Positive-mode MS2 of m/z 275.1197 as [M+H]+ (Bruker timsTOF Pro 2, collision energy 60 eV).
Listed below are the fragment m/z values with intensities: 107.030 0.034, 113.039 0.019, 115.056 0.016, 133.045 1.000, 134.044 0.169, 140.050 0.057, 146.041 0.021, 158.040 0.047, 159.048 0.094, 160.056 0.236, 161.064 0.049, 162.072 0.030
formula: C15H15FN2O2
smiles: Cc1nc2cc(F)ccc2cc1C(=O)N1CCC(O)C1
